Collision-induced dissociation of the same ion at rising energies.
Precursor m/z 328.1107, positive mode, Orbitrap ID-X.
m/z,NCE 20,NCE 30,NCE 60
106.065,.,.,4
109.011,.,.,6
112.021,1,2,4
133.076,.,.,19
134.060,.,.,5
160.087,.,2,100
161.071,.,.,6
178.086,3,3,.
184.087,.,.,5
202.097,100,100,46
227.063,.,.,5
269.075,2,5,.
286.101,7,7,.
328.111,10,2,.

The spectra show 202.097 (C11H12N3O+) as the strongest signal at low energy, with 160.087 (C9H10N3+) taking its place at high energy.
Adduct	[M+H]+
Formula	C17H17N3O2S
Smiles	CC(=O)Nc1ccc(C2=NN(C(C)=O)C(c3cccs3)C2)cc1
